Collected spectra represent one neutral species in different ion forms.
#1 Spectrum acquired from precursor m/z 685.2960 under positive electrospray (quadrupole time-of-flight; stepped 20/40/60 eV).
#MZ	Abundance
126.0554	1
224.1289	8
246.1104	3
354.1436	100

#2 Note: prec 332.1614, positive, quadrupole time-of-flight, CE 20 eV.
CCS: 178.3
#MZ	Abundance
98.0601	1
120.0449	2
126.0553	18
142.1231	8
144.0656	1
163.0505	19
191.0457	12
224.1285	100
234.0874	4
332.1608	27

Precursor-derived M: 331.1534 from 685.2960 as [2M+Na]+, 331.1541 from 332.1614 as [M+H]+.
- What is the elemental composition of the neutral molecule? C17H21N3O4
- Propose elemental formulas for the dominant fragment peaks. from the [2M+Na]+ precursor, 354.1436 C17H21N3NaO4+
- Can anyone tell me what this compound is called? 3-[3-(furan-2-yl)-1,2,4-oxadiazol-5-yl]-1-(octahydro-2H-1,4-benzoxazin-4-yl)propan-1-one
- 2D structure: O=C(CCc1nc(-c2ccco2)no1)N1CCOC2CCCCC21
